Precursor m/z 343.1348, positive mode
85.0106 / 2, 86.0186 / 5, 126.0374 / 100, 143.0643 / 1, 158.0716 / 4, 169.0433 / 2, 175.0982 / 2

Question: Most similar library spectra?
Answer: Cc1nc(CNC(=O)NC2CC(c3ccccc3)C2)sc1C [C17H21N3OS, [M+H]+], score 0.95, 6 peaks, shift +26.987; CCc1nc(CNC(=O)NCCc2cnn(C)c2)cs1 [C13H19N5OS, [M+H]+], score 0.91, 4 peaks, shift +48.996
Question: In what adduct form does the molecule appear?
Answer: [M+H]+
Question: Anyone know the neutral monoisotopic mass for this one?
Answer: 342.1263
Question: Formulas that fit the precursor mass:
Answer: C13H16F6N4 (-1.1 ppm), C16H18N6OS (+3.6 ppm), C15H28ClFOS2 (+6.2 ppm), C15H22N2O5S (+7.5 ppm); 72 CHNOPSFCl formulas within 10 ppm
Question: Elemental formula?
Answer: C16H18N6OS
Question: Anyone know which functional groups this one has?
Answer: urea; benzene ring; thiazole
Question: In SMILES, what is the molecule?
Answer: Cc1nc(CNC(=O)NCc2cccc(-n3cncn3)c2)sc1C
Question: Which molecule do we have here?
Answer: 3-[(4,5-dimethyl-1,3-thiazol-2-yl)methyl]-1-{[3-(1H-1,2,4-triazol-1-yl)phenyl]methyl}urea
Question: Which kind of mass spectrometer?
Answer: Bruker timsTOF Pro 2
Question: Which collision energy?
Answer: 40 eV
Question: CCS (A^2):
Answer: 175.7
